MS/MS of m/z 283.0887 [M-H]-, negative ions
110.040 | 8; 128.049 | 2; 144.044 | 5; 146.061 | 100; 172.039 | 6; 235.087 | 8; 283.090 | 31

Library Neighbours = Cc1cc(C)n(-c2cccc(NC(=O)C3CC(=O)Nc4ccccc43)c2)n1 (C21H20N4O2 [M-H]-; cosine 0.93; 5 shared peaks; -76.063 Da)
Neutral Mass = 284.0961
Candidate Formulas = C16H13FN2O2 (-0.5 ppm), C8H17FN4O4S (+1.8 ppm), C8H20N4O3S2 (-6.0 ppm); 32 CHNOPSFCl formulas within 10 ppm
Formula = C16H13FN2O2
Groups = amide; lactam; benzene ring; aryl fluoride
Smiles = O=C1CC(C(=O)Nc2ccccc2F)c2ccccc2N1
Instrument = Bruker timsTOF Pro 2
Collision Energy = 20 eV
Ccs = 164.6
